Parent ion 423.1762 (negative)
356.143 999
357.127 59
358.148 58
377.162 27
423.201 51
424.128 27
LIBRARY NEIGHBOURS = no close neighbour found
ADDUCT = [M+Cl]-
FORMULA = C21H26F2N4O
SMILES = CC(C)Cn1ncc(C(=O)NC2CCN(c3ccc(F)cc3F)C2)c1C1CC1
INSTRUMENT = Bruker timsTOF Pro 2
COLLISION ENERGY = 20 eV
CCS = 276.4
